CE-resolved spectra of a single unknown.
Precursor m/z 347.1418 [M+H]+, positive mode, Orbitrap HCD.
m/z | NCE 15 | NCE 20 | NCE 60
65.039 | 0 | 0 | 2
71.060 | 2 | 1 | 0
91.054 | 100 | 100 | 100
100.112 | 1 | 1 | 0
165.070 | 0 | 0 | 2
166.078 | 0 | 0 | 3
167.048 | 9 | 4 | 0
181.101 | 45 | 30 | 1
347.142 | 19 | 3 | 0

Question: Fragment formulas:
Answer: 91.054 C7H7+
Question: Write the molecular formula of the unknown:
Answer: C18H22N2O3S
Question: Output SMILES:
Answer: CN(Cc1ccccc1)C(=O)CN(Cc1ccccc1)S(C)(=O)=O
